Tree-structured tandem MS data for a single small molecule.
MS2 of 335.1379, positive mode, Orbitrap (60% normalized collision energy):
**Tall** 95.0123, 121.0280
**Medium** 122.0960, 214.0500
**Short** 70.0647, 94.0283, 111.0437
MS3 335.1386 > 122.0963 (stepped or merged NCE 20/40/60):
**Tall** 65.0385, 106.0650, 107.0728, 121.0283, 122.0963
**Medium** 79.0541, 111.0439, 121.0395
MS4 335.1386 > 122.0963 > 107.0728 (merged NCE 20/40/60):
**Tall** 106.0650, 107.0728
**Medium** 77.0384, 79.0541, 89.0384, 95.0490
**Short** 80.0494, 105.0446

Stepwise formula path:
C20H19N2O3+ -(C12H7NO3)-> C8H12N+ -(CH3)-> C7H9N+
{"adduct": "[M+H]+", "formula": "C20H18N2O3", "smiles": "Cc1cc(C)cc(NC(=O)c2ccc(NC(=O)c3ccco3)cc2)c1"}
